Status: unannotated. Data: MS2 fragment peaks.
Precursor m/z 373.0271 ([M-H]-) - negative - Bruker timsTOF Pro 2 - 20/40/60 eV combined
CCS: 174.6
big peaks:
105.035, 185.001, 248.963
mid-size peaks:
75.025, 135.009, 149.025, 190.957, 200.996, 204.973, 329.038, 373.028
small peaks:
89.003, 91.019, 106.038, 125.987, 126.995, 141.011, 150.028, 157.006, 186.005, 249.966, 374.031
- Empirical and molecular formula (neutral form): C14H15ClN2O6S
- Elucidated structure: CCc1onc(C)c1NS(=O)(=O)c1cc(OC)c(C(=O)O)cc1Cl
